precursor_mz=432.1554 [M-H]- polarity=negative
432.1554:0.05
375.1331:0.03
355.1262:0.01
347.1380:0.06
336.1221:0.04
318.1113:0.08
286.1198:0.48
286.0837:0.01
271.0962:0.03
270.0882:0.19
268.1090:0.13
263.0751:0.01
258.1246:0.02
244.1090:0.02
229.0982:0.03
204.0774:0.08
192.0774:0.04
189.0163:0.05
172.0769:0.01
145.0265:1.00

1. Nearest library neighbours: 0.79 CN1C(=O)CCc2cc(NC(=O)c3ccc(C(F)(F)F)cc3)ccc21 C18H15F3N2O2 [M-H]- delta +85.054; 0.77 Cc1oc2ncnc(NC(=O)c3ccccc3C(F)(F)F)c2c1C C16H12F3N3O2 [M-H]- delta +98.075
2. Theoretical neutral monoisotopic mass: 433.1613
3. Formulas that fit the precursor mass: C18H24N7O4P (-0.1 ppm), C22H22F3N3O3 (+3.1 ppm), C27H25ClFNO (+4.2 ppm); 91 CHNOPSFCl formulas within 5 ppm
4. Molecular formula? C22H22F3N3O3
5. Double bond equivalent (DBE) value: 12
6. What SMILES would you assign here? Cn1c2c(c(=O)n(C)c1=O)C(c1ccc(C(F)(F)F)cc1)C1=C(CC(C)(C)CC1=O)N2
7. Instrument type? Orbitrap ID-X
8. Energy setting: NCE 60
